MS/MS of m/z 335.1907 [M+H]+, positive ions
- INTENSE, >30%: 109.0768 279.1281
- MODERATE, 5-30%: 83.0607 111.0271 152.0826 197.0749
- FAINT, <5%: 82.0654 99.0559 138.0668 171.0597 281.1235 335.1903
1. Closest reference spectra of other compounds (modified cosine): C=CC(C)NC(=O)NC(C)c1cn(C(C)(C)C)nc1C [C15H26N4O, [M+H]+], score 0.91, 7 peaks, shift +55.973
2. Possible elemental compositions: C17H26N4OS (+2.1 ppm), C9H22F4N8O (-5.5 ppm), C18H27N2O2P (+7.2 ppm); 28 CHNOPSFCl formulas within 10 ppm
3. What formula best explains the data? C17H26N4OS
4. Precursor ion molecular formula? C17H27N4OS+
5. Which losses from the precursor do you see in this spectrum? C4H8 (butene) to 279.1281
6. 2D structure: Cc1ccc(CNC(=O)NC(C)c2cn(C(C)(C)C)nc2C)s1
7. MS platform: Bruker timsTOF Pro 2
8. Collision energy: stepped 20/40/60 eV
9. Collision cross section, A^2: 183.3
